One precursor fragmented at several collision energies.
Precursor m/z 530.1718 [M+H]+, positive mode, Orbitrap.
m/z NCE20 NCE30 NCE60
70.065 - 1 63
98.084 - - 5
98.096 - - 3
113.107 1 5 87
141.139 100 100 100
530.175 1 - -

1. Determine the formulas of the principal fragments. 141.139 C8H17N2+; 113.107 C6H13N2+; 70.065 C4H8N+
2. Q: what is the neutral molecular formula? C26H29Cl2N5O3
3. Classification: Aminoquinolines and derivatives
4. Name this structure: Bosutinib
5. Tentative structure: COc1cc(Nc2c(C#N)cnc3cc(OCCCN4CCN(C)CC4)c(OC)cc23)c(Cl)cc1Cl
